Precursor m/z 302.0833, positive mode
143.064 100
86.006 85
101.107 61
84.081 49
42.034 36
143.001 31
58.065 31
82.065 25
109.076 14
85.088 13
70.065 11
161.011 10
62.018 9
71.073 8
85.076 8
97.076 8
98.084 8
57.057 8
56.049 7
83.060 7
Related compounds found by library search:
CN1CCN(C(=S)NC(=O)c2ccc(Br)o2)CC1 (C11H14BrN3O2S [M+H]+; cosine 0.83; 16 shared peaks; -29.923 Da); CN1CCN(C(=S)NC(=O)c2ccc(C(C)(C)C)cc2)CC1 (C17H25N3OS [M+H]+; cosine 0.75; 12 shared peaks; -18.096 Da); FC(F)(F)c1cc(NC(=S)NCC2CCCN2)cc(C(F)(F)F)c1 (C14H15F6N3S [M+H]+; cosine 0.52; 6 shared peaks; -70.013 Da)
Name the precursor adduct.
[M+H]+
Candidate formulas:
C10H18Cl2FN3O2 (0.0 ppm), C11H15F4NO2S (+0.2 ppm), C9H12FN7O2S (+1.0 ppm), C11H16ClN5OS (-1.3 ppm), C10H14F3NO6 (-4.3 ppm); 25 CHNOPSFCl formulas within 5 ppm
Which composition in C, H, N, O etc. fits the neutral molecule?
C11H16ClN5OS
MS2 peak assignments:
143.064 C6H11N2S+, 143.001 C5H4ClN2O+, 101.107 C5H13N2+, 86.006 C3H4NS+, 84.081 C5H10N+, 82.065 C5H8N+, 58.065 C3H8N+, 42.034 C2H4N+
Equivalents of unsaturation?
6
Which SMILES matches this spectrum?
c1(C(=O)NC(=S)N2CCN(C)CC2)nn(C)cc1Cl
Name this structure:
4-chloro-1-methyl-N-[(4-methyl-1-piperazinyl)carbothioyl]-1H-pyrazole-3-carboxamide
MS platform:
Orbitrap ID-X
Collision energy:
NCE 60
